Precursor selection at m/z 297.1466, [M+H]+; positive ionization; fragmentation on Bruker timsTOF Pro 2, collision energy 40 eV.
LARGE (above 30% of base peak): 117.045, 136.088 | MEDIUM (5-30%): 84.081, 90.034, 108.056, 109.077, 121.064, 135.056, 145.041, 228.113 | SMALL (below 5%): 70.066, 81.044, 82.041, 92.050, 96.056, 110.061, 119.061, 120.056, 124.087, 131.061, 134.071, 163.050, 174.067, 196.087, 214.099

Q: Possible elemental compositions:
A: C17H19F3O (+1.8 ppm), C15H16N6O (+2.6 ppm), C7H17F5N6O (+3.1 ppm), C10H16F4N6 (+7.0 ppm), C12H20N6OS (-8.8 ppm); 32 CHNOPSFCl formulas within 10 ppm
Q: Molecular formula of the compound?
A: C15H16N6O
Q: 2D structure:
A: Cc1nc(C(=O)N2CCCCC2c2nc[nH]n2)ccc1C#N
